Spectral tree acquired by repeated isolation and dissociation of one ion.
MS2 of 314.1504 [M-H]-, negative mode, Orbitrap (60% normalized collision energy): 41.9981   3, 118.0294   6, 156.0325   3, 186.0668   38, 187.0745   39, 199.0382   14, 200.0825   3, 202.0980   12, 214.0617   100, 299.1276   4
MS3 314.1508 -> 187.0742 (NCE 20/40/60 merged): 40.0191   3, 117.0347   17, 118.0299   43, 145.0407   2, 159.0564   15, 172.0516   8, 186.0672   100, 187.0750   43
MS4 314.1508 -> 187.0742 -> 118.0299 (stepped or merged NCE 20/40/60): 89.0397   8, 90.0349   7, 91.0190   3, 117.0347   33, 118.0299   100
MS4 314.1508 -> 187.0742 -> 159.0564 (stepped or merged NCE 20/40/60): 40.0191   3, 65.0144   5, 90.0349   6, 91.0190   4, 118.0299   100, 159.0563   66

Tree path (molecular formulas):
C17H20N3O3- -(C7H11O2)-> C10H9N3O- -(CH2N)-> C9H7N2O-
FORMULA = C17H21N3O3
SMILES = COc1cccc(-c2cc(NC(=O)C3CCOCC3)n(C)n2)c1
